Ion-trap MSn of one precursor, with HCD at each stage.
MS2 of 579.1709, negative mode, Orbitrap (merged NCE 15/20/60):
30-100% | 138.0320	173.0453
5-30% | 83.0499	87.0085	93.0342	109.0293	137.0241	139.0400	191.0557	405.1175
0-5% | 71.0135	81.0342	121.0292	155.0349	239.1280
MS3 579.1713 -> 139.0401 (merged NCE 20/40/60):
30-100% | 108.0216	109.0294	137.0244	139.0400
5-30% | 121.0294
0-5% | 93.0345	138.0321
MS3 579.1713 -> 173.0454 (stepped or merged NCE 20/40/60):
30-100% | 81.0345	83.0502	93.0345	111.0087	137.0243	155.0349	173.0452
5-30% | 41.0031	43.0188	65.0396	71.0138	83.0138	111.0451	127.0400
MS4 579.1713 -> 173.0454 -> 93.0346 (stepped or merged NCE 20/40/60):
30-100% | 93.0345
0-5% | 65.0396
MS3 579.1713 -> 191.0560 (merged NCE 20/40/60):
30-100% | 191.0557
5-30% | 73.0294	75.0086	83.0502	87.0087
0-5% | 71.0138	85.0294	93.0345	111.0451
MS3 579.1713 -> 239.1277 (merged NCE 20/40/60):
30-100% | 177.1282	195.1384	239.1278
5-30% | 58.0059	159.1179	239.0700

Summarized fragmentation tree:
C27H31O14- -(C20H24O11)-> C7H7O3-
C27H31O14- -(C20H22O9)-> C7H9O5- -(CH4O4)-> C6H5O-
C27H31O14- -(C20H20O8)-> C7H11O6-
C27H31O14- -(C14H12O10)-> C13H19O4-
{"adduct": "[M-H]-", "formula": "C27H32O14", "class": "Organic oxygen compounds > Organooxygen compounds > Carbohydrates and carbohydrate conjugates", "smiles": "O=C(OCC1OC(Oc2ccc(O)cc2COC(=O)C2(O)C(O)CCC(O)C2O)C(O)C(O)C1O)c1ccccc1"}
